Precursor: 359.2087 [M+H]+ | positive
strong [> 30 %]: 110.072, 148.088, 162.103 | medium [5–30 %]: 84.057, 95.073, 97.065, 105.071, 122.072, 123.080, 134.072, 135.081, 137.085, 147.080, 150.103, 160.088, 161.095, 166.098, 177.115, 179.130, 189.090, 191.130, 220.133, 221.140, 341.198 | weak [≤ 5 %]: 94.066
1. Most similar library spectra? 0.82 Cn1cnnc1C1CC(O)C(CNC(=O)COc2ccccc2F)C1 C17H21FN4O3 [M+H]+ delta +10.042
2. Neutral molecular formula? C19H26N4O3
3. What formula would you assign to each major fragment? 162.103 C9H12N3+; 160.088 C9H10N3+; 148.088 C8H10N3+; 123.080 C8H11O+; 110.072 C5H8N3+
4. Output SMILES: c1ccc(C)c(OCC(=O)NCC2CC(c3nncn3C)CC2O)c1C
5. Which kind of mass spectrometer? Bruker timsTOF Pro 2
6. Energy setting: 40 eV
7. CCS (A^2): 193.4
